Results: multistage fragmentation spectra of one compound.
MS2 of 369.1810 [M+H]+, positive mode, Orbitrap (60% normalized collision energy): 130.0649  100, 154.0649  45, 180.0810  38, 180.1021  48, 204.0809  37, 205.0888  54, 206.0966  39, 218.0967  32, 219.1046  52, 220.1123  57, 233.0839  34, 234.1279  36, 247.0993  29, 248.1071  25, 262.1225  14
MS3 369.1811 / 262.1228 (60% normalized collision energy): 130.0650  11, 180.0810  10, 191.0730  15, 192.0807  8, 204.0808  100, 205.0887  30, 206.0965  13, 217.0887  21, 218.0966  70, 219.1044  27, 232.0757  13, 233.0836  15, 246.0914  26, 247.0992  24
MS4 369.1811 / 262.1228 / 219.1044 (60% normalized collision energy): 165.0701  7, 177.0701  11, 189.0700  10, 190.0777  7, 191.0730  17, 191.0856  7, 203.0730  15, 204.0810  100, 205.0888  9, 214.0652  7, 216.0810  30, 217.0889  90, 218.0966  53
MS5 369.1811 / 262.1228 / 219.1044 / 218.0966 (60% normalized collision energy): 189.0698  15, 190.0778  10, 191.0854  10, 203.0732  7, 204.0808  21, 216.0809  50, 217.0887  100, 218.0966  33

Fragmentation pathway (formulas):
C21H25N2O4+, minus C3H9NO3 gives C18H16NO+, minus C2H3O gives C16H13N+, minus H gives C16H12N+
- Neutral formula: C21H24N2O4
- What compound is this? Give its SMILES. CC=C1C[N+](C)([O-])C2Cc3c([nH]c4ccccc34)C(=O)CC1C2C(=O)OC
